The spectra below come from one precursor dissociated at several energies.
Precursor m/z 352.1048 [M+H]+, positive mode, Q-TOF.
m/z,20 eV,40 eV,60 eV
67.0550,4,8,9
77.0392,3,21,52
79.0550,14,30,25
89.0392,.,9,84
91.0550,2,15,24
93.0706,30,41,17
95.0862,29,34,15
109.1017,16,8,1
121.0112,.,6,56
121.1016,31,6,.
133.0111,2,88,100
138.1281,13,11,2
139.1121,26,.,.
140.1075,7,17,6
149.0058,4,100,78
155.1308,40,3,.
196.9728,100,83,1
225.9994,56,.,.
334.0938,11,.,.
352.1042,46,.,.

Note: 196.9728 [C8H5O2S2+] is the top peak at low CE, replaced by 133.0111 [C8H5S+] once the energy is high.
1. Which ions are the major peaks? 334.0938 C17H20NO2S2+; 225.9994 C9H8NO2S2+; 196.9728 C8H5O2S2+; 155.1308 C9H17NO+; 140.1075 C8H14NO+; 139.1121 C9H15O+; 138.1281 C9H16N+; 133.0111 C8H5S+
2. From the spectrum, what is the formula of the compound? C17H21NO3S2
3. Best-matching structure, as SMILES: O=S(=O)(NCC1CCOC2(CCC2)C1)c1csc2ccccc12
